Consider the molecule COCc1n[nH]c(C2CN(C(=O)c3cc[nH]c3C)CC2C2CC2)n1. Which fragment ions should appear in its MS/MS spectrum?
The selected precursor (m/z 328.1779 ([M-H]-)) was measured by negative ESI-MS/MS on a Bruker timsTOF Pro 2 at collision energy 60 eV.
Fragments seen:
mz,intensity
90.037,7
92.050,26
106.042,8
107.050,6
138.067,9
148.086,29
151.079,5
162.069,13
178.099,100
189.113,4
190.122,25
191.131,15
205.110,5
221.139,5
222.145,16
CCS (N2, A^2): 190.5
